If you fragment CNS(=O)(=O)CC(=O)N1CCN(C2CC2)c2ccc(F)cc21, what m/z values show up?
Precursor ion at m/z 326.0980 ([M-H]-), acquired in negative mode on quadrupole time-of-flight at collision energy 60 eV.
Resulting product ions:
86.024 26
103.959 9
114.036 9
115.029 18
134.042 64
135.037 100
136.057 21
148.044 21
149.051 8
161.052 21
163.067 12
